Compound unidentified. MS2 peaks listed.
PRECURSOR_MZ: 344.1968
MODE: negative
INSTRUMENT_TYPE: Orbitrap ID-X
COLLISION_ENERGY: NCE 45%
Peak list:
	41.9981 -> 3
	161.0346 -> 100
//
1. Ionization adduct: [M-H]-
2. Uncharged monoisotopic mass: 345.2052
3. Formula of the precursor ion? C19H26N3O3-
4. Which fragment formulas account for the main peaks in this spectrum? 41.9981 CNO-
5. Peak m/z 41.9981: CNO-
6. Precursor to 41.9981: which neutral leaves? C18H26N2O2
7. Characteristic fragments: 41.9981 = cyanate
8. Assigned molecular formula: C19H27N3O3
9. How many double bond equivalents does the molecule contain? 8
10. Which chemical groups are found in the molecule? amide; benzene ring; pyrimidine
11. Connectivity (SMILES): CCCCC(CC)CNC(=O)CCn1c(=O)[nH]c2ccccc2c1=O
